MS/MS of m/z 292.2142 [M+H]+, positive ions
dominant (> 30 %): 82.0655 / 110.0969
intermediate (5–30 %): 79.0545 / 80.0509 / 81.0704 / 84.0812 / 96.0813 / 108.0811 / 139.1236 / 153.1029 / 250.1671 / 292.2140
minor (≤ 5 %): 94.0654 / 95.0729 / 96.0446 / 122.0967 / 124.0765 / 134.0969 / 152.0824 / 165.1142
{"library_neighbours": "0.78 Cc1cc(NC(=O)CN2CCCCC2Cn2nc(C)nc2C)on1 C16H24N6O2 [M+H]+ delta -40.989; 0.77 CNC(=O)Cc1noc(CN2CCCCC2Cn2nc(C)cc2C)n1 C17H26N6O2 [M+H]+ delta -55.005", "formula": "C15H25N5O", "fragments": "250.1671 C12H20N5O+, 153.1029 C8H13N2O+, 110.0969 C7H12N+, 108.0811 C7H10N+, 96.0813 C6H10N+, 82.0655 C5H8N+, 81.0704 C6H9+, 79.0545 C6H7+", "neutral_losses": "C3H6 (propene) to 250.1671", "diagnostic_ions": "84.0812 = tetrahydropyridinium (piperidine type)", "groups": "amide, tertiary amine, piperidine", "smiles": "Cc1c(C(=O)N(C)C2CN3CCC2CC3)nnn1C(C)C", "name": "N-{1-azabicyclo[2.2.2]octan-3-yl}-N,5-dimethyl-1-(propan-2-yl)-1H-1,2,3-triazole-4-carboxamide", "instrument": "Bruker timsTOF Pro 2", "collision_energy": "40 eV", "ccs": "177.8"}
